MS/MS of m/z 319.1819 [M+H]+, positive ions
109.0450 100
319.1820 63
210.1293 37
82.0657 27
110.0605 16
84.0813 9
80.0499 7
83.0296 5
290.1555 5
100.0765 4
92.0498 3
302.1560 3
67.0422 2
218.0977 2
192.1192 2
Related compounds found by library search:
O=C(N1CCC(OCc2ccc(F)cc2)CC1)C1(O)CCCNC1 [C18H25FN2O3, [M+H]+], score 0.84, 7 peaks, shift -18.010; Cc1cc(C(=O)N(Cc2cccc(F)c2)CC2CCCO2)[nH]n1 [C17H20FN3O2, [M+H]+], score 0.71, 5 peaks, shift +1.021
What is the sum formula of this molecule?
C18H23FN2O2
Elemental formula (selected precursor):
C18H24FN2O2+
Which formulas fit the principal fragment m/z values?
290.1555 C17H21FNO2+; 210.1293 C12H17FNO+; 110.0605 C6H8NO+; 109.0450 C7H6F+; 100.0765 C5H10NO+; 84.0813 C5H10N+; 82.0657 C5H8N+; 80.0499 C5H6N+
Telltale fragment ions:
109.0450 = fluorobenzyl, 84.0813 = tetrahydropyridinium (piperidine type)
Inferred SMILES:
O=C(C1C2CNCC21)N1CCC(OCc2ccc(F)cc2)CC1
Which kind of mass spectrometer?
Bruker timsTOF Pro 2
Collision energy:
stepped 20/40/60 eV
CCS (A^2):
178.6
